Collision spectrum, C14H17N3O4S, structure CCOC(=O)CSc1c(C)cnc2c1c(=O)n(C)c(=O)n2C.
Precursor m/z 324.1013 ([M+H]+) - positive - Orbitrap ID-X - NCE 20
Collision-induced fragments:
236.0490 73
237.0569 191
250.0645 142
278.0598 39
296.0703 42
324.1014 999
